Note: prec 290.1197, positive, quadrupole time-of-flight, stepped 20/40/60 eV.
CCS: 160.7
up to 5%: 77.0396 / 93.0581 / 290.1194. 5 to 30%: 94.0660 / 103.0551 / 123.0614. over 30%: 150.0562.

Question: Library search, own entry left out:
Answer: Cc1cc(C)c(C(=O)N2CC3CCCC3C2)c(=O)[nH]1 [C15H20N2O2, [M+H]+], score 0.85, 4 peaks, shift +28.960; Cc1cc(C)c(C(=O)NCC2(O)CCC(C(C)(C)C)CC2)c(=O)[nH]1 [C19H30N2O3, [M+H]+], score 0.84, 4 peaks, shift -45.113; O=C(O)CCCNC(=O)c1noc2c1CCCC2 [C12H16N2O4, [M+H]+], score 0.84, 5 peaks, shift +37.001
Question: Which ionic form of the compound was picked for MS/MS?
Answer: [M+H]+
Question: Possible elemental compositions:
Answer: C7H18F2N5O3P (+3.1 ppm), C16H16FNO3 (+3.5 ppm), C11H16F5NO2 (+8.0 ppm), C7H20ClN5O5 (-9.9 ppm); 29 CHNOPSFCl formulas within 10 ppm
Question: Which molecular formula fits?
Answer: C16H16FNO3
Question: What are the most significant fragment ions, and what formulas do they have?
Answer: 123.0614 C8H8F+
Question: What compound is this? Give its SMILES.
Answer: Cc1cc(C)c(C(=O)OCCc2ccccc2F)c(=O)[nH]1
